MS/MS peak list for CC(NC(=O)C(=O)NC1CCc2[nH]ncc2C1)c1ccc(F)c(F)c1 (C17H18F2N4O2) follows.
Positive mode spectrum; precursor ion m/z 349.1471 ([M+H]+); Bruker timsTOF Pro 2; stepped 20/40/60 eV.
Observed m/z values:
Short, below 5%: 75.0230, 91.0546, 94.0656, 115.0359, 164.0824. Medium, 5-30%: 101.0391, 121.0455, 121.0768, 349.1472. Tall, above 30% of base peak: 141.0517, 209.1038.
